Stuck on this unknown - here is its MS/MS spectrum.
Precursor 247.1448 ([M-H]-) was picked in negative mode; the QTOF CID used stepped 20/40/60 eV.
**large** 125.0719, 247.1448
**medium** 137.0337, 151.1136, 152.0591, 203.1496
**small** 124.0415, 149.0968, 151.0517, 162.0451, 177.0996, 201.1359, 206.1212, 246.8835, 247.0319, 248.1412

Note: [M-H]- assumed; M = 247.1448 + 1.0073 = 248.1521 Da.
Note: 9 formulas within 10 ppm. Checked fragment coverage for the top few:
C14H20N2O2 -1.6 ppm, 77%
C9H21ClN6 +1.8 ppm, 66%
C7H20N8S -4.4 ppm, 73%
C7H17FN8O +4.6 ppm, 61%
C11H21FN2O3 -6.2 ppm, 66%
Anyone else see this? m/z 124.0415 fits C6H6NO2- from C14H20N2O2 but nothing from C7H20N8S.
Fragment-based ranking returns C14H20N2O2; error = -1.6 ppm, RDBE = 6.
Annotated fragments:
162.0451 C8H6N2O2-, loss of C6H13
152.0591 C7H8N2O2-, loss of C7H11
151.0517 C7H7N2O2-, loss of C7H12
137.0337 C6H5N2O2-, loss of C8H14
125.0719 C6H9N2O-, loss of C8H10O
Fragments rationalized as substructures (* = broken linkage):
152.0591 *C(=O)Nc1c(C)noc1CC
151.0517 *C(=O)Nc1c(C)noc1CC
125.0719 *Nc1c(C)noc1CC
Best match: N-(5-ethyl-3-methyl-1,2-oxazol-4-yl)spiro[2.4]heptane-1-carboxamide (C14H20N2O2), SMILES C1CCCC12CC2C(=O)Nc1c(C)noc1CC
